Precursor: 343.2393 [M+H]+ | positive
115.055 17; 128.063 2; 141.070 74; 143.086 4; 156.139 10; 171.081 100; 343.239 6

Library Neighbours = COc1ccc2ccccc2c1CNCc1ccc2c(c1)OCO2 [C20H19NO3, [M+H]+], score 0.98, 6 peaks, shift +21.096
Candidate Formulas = C13H32ClFN6O (+2.9 ppm), C21H30N2O2 (+3.8 ppm), C11H28F2N8O2 (+5.0 ppm), C18H34N2O2S (-6.1 ppm), C14H27FN8O (+8.3 ppm); 20 CHNOPSFCl formulas within 10 ppm
Formula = C21H30N2O2
Smiles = COc1ccc2ccccc2c1CNCC1CCN(CC(C)O)CC1
Instrument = Bruker timsTOF Pro 2
Collision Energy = stepped 20/40/60 eV
Ccs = 177.0
